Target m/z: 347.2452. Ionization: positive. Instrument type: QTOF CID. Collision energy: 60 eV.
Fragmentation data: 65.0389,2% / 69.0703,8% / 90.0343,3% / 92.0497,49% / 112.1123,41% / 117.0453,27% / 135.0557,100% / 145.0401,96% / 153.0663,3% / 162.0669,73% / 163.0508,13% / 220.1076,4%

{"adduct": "[M+H]+", "neutral_mass": "346.2369", "formula": "C19H30N4O2", "rdbe": "7", "smiles": "Cc1cc(C(=O)NC(C)(C)CCN2CCCCCC2)ncc1C(N)=O"}
